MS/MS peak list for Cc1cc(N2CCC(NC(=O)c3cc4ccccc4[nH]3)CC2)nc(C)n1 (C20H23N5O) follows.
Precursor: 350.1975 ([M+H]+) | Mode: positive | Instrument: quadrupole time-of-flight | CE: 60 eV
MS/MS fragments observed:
89.040 = 67
107.062 = 58 C6H7N2+
109.077 = 186 C6H9N2+
116.051 = 82 C8H6N+
136.088 = 1000 C7H10N3+
144.045 = 187 C9H6NO+
162.103 = 48 C9H12N3+
190.135 = 191 C11H16N3+
207.162 = 560 C11H19N4+
233.141 = 153 C12H17N4O+
